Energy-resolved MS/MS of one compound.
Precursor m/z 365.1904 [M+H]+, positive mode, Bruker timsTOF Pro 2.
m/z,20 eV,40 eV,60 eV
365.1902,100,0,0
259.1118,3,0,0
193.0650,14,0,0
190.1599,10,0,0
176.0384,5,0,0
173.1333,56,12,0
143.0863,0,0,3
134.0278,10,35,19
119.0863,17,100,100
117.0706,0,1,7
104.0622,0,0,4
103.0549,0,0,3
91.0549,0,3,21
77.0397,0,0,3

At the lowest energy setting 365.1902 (C19H29N2O3S+) is the base peak; at the highest, 119.0863 (C9H11+) is.
1. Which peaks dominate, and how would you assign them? 190.1599 C13H20N+, 173.1333 C13H17+, 134.0278 C4H8NO2S+, 119.0863 C9H11+, 91.0549 C7H7+
2. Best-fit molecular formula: C19H28N2O3S
3. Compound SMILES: Cc1ccc(C2(CNC(=O)CCN3CCCS3(=O)=O)CCC2)cc1C
4. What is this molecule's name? N-{[1-(3,4-dimethylphenyl)cyclobutyl]methyl}-3-(1,1-dioxo-1lambda6,2-thiazolidin-2-yl)propanamide
